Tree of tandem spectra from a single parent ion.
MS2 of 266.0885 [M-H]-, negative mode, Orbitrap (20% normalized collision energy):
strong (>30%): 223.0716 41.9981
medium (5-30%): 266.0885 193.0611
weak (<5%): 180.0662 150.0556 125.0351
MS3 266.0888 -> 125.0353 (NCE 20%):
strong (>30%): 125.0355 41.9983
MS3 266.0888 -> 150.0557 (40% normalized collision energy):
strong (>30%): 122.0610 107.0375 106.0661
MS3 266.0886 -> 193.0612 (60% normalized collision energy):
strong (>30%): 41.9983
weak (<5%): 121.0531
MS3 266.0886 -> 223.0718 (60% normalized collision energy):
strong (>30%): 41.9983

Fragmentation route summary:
C10H12N5O4- -(C5H7N3O2)-> C5H5N2O2-
C10H12N5O4- -(C2H4N4O2)-> C8H8NO2-
C10H12N5O4- -(CH3N3O)-> C9H9N2O3-
C10H12N5O4- -(HN3)-> C10H11N2O4-
Question: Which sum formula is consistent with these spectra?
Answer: C10H13N5O4
Question: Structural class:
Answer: Pyrimidine 2,3-dideoxyribonucleosides
Question: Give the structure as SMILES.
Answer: Cc1cn(C2CC(N=[N+]=[N-])C(CO)O2)c(=O)[nH]c1=O
Question: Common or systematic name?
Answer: zidovudine [azt]
